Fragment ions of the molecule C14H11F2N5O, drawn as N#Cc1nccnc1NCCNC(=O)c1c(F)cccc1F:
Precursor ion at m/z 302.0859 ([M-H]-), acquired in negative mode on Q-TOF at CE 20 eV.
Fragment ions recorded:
strong (>30%): 188.0579 [C8H6N5O-] 113.0215 [C6H3F2-]
medium (5-30%): 93.0143 [C6H2F-] 113.0285
weak (<5%): 189.0546
